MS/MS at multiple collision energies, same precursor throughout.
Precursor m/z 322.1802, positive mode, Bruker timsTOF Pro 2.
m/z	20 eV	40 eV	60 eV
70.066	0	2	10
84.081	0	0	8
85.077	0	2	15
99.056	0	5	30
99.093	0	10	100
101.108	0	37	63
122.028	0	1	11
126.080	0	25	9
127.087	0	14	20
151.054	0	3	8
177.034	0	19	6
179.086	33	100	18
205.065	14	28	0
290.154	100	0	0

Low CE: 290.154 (C12H24N3O3S+) most intense. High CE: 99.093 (C5H11N2+) most intense.
ADDUCT	[M+H]+
FRAGMENTS	290.154 C12H24N3O3S+; 205.065 C7H13N2O3S+; 179.086 C6H15N2O2S+; 127.087 C6H11N2O+; 126.080 C6H10N2O+; 122.028 C3H8NO2S+; 101.108 C5H13N2+; 99.093 C5H11N2+
FORMULA	C13H27N3O4S
NAME	4-methanesulfonyl-N-(2-methoxy-2-methylbutyl)-1,4-diazepane-1-carboxamide
SMILES	CCC(C)(CNC(=O)N1CCCN(S(C)(=O)=O)CC1)OC
